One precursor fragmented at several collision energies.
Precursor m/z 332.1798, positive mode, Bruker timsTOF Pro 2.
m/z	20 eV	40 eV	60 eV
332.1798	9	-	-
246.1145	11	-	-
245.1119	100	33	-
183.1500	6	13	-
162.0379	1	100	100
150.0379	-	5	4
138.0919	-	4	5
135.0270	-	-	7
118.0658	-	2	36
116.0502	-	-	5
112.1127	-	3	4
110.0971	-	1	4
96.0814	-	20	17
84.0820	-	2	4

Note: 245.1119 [C14H17N2S+] is the top peak at low CE, replaced by 162.0379 [C9H8NS+] once the energy is high.
What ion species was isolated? [M+H]+
Dominant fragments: 245.1119 C14H17N2S+, 183.1500 C10H19N2O+, 162.0379 C9H8NS+, 118.0658 C8H8N+, 96.0814 C6H10N+
State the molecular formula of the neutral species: C18H25N3OS
What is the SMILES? CCNC(=O)CC1CCCCN1Cc1nc2cc(C)ccc2s1
What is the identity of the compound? N-ethyl-2-{1-[(5-methyl-1,3-benzothiazol-2-yl)methyl]piperidin-2-yl}acetamide
